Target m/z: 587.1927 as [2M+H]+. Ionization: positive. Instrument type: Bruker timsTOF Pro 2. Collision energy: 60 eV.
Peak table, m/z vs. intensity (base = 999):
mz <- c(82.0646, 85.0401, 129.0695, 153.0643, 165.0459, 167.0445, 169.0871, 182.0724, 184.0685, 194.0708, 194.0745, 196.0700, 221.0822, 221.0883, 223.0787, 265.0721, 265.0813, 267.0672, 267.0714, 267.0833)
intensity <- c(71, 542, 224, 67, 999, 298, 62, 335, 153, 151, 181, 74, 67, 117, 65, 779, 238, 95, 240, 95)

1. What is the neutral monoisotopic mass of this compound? 293.0931
2. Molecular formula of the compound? C14H16ClN3O2
3. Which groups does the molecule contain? amide; urea; benzene ring; pyrrolidine; aryl chloride
4. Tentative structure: O=C1NCC(C(=O)N2CCCC2c2cccc(Cl)c2)N1
5. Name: 4-[2-(3-chlorophenyl)pyrrolidine-1-carbonyl]imidazolidin-2-one
